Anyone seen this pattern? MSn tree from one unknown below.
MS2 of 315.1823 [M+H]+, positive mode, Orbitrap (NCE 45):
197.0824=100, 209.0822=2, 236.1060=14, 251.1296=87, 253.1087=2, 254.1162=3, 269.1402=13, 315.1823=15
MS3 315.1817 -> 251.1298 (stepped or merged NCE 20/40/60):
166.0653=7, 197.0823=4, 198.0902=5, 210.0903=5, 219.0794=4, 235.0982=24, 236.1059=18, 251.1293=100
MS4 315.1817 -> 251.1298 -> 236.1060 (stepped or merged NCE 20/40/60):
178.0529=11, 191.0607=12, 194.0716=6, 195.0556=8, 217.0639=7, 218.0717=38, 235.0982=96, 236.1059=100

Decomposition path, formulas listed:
C17H23N4O2+ -(C2H8O2)-> C15H15N4+ -(CH3)-> C14H12N4+
Formula	C17H22N4O2
Smiles	CCOCc1nc2c(N)nc3ccccc3c2n1CC(C)(C)O
